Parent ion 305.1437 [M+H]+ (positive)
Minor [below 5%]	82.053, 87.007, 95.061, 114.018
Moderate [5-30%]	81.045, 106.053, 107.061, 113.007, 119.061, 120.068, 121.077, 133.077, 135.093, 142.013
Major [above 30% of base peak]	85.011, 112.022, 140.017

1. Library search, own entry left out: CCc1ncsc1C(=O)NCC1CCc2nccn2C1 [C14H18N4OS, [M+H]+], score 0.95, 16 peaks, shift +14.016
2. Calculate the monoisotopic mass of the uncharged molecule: 304.1358
3. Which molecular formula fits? C15H20N4OS
4. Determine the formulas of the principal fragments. 140.017 C6H6NOS+; 135.093 C8H11N2+; 121.077 C7H9N2+; 119.061 C7H7N2+; 112.022 C5H6NS+
5. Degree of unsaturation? 8
6. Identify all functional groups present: amide, imidazole, thiazole
7. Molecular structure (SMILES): CCc1ncsc1C(=O)N(C)CC1CCc2nccn2C1
8. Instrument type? Bruker timsTOF Pro 2
9. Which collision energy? 60 eV
10. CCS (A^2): 172.2
